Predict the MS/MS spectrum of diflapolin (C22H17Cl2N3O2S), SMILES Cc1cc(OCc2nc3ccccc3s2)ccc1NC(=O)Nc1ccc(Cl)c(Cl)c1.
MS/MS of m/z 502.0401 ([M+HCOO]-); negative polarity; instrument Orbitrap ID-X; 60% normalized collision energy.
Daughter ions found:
m/z = 159.9725; 148.0225; 121.0531; 134.0068; 123.9956
Height = 100; 20; 16; 10; 5
ion = C6H4Cl2N-; C8H6NS-; -; C7H4NS-; C6H3ClN-
